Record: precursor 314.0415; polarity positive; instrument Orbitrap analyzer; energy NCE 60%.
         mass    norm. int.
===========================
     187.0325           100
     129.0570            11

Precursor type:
[M+H]+
Anyone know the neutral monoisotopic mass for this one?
313.0344
Anyone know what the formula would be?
C15H11N3OS2
Looking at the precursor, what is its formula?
C15H12N3OS2+
Major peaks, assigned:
187.0325 C10H7N2S+, 129.0570 C9H7N+
Functional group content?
amide; aniline nitrogen; benzene ring; pyridine; thiophene
Structure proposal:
O=C(NC(=S)Nc1cccc2ncccc12)c1cccs1
